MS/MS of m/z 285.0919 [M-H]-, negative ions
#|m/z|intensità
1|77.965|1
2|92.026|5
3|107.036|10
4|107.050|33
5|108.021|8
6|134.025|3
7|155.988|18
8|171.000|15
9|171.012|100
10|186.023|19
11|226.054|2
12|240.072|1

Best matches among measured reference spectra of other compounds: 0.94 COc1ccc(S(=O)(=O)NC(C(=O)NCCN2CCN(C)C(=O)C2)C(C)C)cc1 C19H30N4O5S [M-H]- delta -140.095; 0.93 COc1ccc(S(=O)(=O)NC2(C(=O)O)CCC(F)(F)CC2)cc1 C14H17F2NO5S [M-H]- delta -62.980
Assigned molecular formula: C12H18N2O4S
What's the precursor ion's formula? C12H17N2O4S-
Double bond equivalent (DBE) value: 5
Inferred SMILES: COc1ccc(S(=O)(=O)NC(C(N)=O)C(C)C)cc1
Instrument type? Bruker timsTOF Pro 2
Energy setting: 40 eV
CCS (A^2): 165.8
